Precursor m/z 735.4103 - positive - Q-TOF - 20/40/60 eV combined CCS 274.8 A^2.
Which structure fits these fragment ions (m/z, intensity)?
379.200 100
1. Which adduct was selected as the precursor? [2M+Na]+
2. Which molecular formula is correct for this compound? C21H28N2O3
3. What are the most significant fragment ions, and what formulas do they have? 379.200 C21H28N2NaO3+
